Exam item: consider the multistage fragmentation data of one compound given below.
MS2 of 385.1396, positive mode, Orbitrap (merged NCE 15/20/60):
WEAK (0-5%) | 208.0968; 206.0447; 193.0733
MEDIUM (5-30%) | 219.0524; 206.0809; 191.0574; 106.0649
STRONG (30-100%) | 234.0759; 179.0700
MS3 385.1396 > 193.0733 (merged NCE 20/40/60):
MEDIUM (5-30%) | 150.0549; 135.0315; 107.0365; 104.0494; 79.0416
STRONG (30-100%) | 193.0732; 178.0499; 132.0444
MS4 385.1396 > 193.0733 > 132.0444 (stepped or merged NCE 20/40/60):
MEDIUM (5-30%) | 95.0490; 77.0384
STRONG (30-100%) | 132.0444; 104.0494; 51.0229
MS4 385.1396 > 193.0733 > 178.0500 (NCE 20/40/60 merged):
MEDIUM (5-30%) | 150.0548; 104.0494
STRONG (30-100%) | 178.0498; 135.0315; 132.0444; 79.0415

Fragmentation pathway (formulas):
C20H21N2O6+ -(C10H10NO3)-> C10H11NO3+ -(C2H5O2)-> C8H6NO+
C20H21N2O6+ -(C10H10NO3)-> C10H11NO3+ -(CH3)-> C9H8NO3+
Question: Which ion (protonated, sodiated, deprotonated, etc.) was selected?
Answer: [M+H]+
Question: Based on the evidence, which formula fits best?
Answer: C20H20N2O6
Question: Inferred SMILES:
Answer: COc1cc2cc(C(=O)NC(C(=O)O)c3ccccc3)[nH]c2c(OC)c1OC
